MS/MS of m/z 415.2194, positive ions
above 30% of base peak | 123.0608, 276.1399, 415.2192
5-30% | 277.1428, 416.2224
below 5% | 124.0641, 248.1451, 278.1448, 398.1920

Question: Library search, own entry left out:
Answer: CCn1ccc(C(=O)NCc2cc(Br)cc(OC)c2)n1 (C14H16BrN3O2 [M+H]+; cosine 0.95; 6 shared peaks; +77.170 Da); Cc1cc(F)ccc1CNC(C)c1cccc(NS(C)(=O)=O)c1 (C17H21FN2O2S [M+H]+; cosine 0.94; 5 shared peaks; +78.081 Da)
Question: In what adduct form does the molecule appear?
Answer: [M+H]+
Question: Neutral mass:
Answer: 414.2119
Question: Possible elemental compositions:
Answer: C24H28F2N2O2 (+0.6 ppm), C17H28F2N8S (-1.1 ppm), C26H35ClS (-6.5 ppm), C14H32FN6O5P (-8.4 ppm); 91 CHNOPSFCl formulas within 10 ppm
Question: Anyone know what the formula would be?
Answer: C24H28F2N2O2
Question: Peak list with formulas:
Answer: 276.1399 C16H19FNO2+; 123.0608 C8H8F+
Question: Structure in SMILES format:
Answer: N(Cc1ccc(F)c(C)c1)C(=O)C1CCC(C(=O)NCc2ccc(F)c(C)c2)CC1
Question: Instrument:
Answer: Bruker timsTOF Pro 2
Question: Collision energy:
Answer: 20 eV
Question: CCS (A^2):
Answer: 213.9
